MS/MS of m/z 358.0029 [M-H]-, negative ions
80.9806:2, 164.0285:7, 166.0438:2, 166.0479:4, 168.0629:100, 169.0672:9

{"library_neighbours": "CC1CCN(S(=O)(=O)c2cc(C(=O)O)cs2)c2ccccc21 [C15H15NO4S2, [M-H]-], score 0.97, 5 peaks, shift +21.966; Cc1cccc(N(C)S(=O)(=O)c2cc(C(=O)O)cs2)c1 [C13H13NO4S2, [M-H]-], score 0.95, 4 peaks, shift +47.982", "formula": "C14H11F2NO4S2", "smiles": "O=C(O)c1csc(S(=O)(=O)N2CCCc3cc(F)c(F)cc32)c1", "instrument": "Bruker timsTOF Pro 2", "collision_energy": "40 eV", "ccs": "181.3"}
